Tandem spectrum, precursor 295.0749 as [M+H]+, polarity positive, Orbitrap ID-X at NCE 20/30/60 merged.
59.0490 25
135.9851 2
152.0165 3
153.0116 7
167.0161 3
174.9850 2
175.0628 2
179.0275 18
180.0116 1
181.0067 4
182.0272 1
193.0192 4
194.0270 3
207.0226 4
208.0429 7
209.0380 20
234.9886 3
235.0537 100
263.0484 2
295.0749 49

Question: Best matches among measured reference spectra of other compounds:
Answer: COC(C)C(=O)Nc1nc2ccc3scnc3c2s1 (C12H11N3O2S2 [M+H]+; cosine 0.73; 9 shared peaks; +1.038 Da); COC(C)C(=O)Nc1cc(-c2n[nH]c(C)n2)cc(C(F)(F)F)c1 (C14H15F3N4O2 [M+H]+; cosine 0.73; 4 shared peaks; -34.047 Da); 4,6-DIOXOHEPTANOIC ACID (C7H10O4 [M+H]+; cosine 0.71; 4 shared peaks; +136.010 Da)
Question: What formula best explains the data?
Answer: C13H14N2O4S
Question: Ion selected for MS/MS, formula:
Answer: C13H15N2O4S+
Question: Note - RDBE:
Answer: 8
Question: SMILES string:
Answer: COC(C)C(=O)Nc1nc2cc3c(cc2s1)OCCO3
